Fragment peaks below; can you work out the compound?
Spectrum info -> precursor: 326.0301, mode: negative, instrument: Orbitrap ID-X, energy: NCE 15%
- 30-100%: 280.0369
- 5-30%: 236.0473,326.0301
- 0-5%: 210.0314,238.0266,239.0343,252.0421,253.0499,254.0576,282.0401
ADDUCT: [M-H]-
FORMULA: C16H9NO7
CLASS: Benzenoids / Phenanthrenes and derivatives
NAME: Aristolochic acid C
SMILES: O=C(O)c1cc2c(c3c1c([N+](=O)[O-])cc1ccc(O)cc13)OCO2
